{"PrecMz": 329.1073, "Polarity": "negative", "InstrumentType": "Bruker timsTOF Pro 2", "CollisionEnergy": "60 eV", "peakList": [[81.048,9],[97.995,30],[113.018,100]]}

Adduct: [M-H]-
Candidate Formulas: C16H18N4O2S (-1.4 ppm), C8H20ClFN8OS (-2.3 ppm), C24H14N2 (-3.4 ppm), C13H19ClF4N2O (+7.2 ppm), C23H19Cl (-8.9 ppm); 65 CHNOPSFCl formulas within 10 ppm
Formula: C16H18N4O2S
Smiles: Cn1ccnc1SCC(=O)Nc1cccc(C(=O)NC2CC2)c1
